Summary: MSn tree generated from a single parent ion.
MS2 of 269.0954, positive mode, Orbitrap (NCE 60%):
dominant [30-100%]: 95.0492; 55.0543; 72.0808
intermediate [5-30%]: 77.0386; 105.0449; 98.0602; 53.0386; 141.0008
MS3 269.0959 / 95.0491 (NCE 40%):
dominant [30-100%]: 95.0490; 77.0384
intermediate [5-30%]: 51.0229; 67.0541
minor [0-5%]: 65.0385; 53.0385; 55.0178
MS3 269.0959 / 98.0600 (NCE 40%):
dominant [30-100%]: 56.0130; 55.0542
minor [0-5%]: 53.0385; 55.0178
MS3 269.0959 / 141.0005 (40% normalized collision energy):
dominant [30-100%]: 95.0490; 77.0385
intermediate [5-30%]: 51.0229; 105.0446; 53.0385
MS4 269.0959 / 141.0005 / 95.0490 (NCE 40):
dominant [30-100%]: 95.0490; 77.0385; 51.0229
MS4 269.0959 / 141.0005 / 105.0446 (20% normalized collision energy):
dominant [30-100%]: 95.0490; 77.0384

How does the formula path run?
C12H17N2O3S+, minus C6H10N2O2S gives C6H7O+
C12H17N2O3S+, minus C7H9NO2S gives C5H8NO+
C12H17N2O3S+, minus C6H12N2O gives C6H5O2S+
adduct	[M+H]+
formula	C12H16N2O3S
smiles	O=C(CNS(=O)(=O)c1ccccc1)N1CCCC1
